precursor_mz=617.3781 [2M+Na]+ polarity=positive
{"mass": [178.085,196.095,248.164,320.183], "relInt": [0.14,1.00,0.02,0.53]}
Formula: C16H27NO4
Groups: carboxylic acid; amide
Smiles: CC1CCCC(C(=O)N(CCC(=O)O)CC2CCCO2)C1
Instrument: Bruker timsTOF Pro 2
Collision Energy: 60 eV
Ccs: 250.9
